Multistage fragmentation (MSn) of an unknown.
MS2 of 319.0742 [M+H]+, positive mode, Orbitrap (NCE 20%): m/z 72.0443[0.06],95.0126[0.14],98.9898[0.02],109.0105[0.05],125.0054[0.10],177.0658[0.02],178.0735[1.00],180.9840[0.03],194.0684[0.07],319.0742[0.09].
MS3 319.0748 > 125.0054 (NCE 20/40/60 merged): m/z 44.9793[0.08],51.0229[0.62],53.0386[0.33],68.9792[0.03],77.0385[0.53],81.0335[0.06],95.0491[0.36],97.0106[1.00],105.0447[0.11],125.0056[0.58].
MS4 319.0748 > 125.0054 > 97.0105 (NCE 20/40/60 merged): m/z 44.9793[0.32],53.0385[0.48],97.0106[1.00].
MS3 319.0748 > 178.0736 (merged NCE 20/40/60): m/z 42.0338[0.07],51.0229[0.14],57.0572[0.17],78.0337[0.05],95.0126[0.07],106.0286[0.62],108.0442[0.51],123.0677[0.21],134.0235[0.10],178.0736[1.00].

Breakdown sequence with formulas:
C15H15N2O4S+ -(C9H10N2O3)-> C6H5OS+ -(CO)-> C5H5S+
C15H15N2O4S+ -(C6H5O2S)-> C9H10N2O2+
formula	C15H14N2O4S
smiles	CN(C)c1oc(-c2ccco2)nc1S(=O)(=O)c1ccccc1
